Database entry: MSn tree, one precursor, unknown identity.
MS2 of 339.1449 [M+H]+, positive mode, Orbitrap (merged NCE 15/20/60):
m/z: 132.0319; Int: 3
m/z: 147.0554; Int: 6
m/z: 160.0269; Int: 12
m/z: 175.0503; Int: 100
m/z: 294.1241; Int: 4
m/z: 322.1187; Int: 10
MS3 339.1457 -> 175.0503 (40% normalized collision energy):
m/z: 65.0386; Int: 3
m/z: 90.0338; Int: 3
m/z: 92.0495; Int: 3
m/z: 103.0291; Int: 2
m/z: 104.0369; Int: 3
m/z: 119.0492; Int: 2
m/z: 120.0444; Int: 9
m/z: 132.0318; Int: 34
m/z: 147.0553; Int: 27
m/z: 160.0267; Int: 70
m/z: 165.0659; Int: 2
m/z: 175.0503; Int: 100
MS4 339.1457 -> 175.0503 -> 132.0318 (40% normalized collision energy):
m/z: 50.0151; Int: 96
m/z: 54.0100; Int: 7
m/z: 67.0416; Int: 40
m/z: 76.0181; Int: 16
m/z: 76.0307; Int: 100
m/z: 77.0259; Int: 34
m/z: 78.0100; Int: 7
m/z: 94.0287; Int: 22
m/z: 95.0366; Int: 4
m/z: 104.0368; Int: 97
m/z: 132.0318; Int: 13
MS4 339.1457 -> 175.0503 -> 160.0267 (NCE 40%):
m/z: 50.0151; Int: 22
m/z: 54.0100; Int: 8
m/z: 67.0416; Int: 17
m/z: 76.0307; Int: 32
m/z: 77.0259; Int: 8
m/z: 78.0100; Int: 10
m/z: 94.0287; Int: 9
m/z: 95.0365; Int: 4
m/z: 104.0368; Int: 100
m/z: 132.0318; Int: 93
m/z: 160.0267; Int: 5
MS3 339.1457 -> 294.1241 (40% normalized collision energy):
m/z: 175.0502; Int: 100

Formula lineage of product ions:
C18H19N4O3+ -(C9H12N2O)-> C9H7N2O2+ -(C2H3O)-> C7H4N2O+
C18H19N4O3+ -(C9H12N2O)-> C9H7N2O2+ -(CH3)-> C8H4N2O2+
C18H19N4O3+ -(CH3NO)-> C17H16N3O2+
Formula	C18H18N4O3
Smiles	COc1ccn2ncc(C(=O)NC(Cc3ccccc3)C(N)=O)c2c1
